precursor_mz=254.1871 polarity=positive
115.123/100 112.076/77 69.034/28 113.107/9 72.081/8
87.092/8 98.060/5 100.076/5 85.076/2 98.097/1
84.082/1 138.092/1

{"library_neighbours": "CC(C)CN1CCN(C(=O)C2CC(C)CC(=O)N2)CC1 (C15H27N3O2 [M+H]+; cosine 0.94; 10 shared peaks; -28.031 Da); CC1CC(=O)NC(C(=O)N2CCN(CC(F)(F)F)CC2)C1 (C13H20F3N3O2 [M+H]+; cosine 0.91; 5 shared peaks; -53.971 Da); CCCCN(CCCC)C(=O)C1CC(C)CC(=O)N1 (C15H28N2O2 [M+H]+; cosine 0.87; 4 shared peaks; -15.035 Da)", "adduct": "[M+H]+", "formula": "C13H23N3O2", "precursor_ion": "C13H24N3O2+", "smiles": "CCN1CCN(C(=O)C2CC(C)CC(=O)N2)CC1", "instrument": "Bruker timsTOF Pro 2", "collision_energy": "40 eV", "ccs": "157.9"}
